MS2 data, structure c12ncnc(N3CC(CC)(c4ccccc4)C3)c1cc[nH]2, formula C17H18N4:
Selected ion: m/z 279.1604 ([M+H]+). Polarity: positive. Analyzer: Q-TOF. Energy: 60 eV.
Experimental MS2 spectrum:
91.030 ... 111, 91.055 ... 251 [C7H7+], 93.045 ... 71, 115.055 ... 78 [C9H7+], 118.040 ... 1000 [C6H4N3+], 120.056 ... 36 [C6H6N3+], 128.063 ... 23 [C10H8+], 129.070 ... 37 [C10H9+], 146.072 ... 36 [C8H8N3+], 147.067 ... 174 [C7H7N4+], 159.067 ... 124 [C8H7N4+], 173.082 ... 54 [C9H9N4+]
